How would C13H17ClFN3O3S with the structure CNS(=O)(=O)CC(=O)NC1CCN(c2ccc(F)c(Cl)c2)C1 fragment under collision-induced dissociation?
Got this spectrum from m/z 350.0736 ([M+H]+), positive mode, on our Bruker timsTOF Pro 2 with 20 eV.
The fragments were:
**Tall, above 30% of base peak** 319.032 [C12H13ClFN2O3S+]	350.074 [C13H18ClFN3O3S+]
**Medium, 5-30%** 198.048 [C10H10ClFN+]	215.075 [C10H13ClFN2+]
**Short, below 5%** 239.075 [C12H13ClFN2+]
CCS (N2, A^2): 178.0
